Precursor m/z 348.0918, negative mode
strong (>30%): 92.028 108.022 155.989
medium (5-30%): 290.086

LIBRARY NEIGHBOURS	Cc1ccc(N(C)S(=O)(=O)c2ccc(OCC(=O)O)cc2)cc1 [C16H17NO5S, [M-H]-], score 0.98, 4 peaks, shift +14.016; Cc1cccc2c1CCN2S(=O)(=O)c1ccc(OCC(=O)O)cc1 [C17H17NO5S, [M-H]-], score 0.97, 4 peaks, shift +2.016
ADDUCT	[M-H]-
CANDIDATE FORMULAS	C17H19NO5S (+2.0 ppm), C10H13F6N5O2 (+5.0 ppm), C10H19F3N3O5P (-6.8 ppm), C21H11N5O (+7.8 ppm); 85 CHNOPSFCl formulas within 10 ppm
FORMULA	C17H19NO5S
FRAGMENTS	290.086 C15H16NO3S-, 155.989 C6H4O3S-, 92.028 C6H4O-
SMILES	Cc1cc(C)cc(N(C)S(=O)(=O)c2ccc(OCC(=O)O)cc2)c1
INSTRUMENT	Bruker timsTOF Pro 2
COLLISION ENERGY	40 eV
CCS	179.8
